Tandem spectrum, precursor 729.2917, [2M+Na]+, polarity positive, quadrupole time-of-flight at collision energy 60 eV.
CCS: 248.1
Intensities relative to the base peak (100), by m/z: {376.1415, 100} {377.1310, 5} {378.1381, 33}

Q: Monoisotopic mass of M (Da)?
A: 353.1506
Q: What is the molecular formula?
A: C17H24ClN3O3
